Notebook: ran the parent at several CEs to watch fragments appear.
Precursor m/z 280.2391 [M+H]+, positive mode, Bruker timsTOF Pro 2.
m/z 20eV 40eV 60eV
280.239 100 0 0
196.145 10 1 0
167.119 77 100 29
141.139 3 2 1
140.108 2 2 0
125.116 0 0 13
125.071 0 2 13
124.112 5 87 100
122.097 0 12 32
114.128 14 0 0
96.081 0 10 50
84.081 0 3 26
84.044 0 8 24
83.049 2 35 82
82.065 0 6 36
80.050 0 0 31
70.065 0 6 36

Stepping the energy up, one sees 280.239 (C16H30N3O+) lose its lead to 124.112 (C8H14N+).
Major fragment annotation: 167.119 C9H15N2O+; 125.071 C6H9N2O+; 124.112 C8H14N+; 122.097 C8H12N+; 114.128 C7H16N+; 96.081 C6H10N+; 84.081 C5H10N+; 84.044 C4H6NO+
Best-fit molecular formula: C16H29N3O
Name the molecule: N-(1-cyclopropylpiperidin-4-yl)-2,2,3,3-tetramethylazetidine-1-carboxamide
Annotation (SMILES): CC1(C)CN(C(=O)NC2CCN(C3CC3)CC2)C1(C)C
